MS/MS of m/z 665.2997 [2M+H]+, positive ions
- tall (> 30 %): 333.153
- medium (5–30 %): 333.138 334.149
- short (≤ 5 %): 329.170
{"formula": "C14H19F3N4O2", "fragments": "333.153 C14H20F3N4O2+", "instrument": "Bruker timsTOF Pro 2", "collision_energy": "20 eV"}
